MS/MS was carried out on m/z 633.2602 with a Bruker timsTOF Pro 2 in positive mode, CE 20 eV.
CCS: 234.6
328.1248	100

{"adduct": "[2M+Na]+", "neutral_mass": "305.1351", "formula": "C13H18F3N3O2"}
